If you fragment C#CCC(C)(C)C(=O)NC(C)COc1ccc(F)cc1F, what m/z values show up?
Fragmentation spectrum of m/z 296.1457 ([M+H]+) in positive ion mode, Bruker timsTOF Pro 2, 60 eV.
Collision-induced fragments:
mz,intensity,formula
75.004,4,
77.039,16,C6H5+
79.054,23,C6H7+
81.070,7,C6H9+
82.065,8,C5H8N+
93.058,5,C6H7N+
95.029,13,C6H4F+
101.020,100,C5H3F2+
108.081,4,C7H10N+
109.065,3,
110.060,14,C6H8NO+
111.068,6,C6H9NO+
112.076,9,C6H10NO+
113.020,12,C6H3F2+
115.036,6,C6H5F2+
126.092,6,C7H12NO+
129.015,26,C6H3F2O+
143.031,4,C7H5F2O+
CCS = 166.0
